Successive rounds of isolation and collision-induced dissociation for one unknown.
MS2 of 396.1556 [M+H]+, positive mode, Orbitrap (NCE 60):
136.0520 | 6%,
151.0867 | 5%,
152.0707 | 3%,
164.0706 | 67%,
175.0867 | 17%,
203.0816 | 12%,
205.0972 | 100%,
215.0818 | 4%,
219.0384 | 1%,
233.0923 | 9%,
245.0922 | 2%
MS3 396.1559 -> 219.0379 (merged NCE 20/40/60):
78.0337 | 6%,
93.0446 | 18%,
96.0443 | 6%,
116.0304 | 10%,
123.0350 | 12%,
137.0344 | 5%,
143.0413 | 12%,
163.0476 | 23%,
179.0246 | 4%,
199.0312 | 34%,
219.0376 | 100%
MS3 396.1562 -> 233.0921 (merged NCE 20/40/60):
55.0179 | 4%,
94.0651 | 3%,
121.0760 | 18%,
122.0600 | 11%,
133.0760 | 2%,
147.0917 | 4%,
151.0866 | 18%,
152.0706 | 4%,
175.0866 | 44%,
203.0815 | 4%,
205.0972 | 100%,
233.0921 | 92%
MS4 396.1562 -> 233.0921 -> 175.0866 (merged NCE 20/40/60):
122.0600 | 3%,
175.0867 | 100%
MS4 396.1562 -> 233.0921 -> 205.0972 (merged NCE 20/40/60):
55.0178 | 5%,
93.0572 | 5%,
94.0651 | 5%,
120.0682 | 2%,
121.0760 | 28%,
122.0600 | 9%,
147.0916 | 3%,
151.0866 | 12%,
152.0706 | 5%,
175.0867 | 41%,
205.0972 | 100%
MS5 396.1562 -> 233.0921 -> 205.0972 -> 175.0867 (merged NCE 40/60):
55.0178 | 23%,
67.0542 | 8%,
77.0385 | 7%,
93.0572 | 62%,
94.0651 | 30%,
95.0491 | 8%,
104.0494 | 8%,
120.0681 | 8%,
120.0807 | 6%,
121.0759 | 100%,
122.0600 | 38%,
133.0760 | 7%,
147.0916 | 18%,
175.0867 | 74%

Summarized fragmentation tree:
C21H22N3O5+ -(C9H9NO2)-> C12H13N2O3+ -(C2H2O2)-> C10H11N2O+
C21H22N3O5+ -(C9H9NO2)-> C12H13N2O3+ -(CO)-> C11H13N2O2+ -(CH2O)-> C10H11N2O+
{"formula": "C21H21N3O5", "smiles": "O=C(Nc1cnc2c(c1)COCC2)C1CC(=O)N(c2ccc3c(c2)OCCO3)C1"}
